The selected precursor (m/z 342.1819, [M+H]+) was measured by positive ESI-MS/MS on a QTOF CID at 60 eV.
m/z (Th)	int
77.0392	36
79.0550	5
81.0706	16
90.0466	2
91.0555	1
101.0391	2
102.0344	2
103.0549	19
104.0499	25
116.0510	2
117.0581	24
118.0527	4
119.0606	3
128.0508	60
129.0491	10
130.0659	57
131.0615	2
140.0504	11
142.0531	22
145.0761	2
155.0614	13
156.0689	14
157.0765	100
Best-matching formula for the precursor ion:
C19H24N3O3+
Mass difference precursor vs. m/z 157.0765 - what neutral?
C9H15NO3
Which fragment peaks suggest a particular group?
77.0392 = phenyl
Which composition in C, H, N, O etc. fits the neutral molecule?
C19H23N3O3
What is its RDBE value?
10
Q: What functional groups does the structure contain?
carboxylic acid; amide; benzene ring; pyrazole
Resolved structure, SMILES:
CN(Cc1cnn(-c2ccccc2)c1)C(=O)C1CCCC(C(=O)O)C1
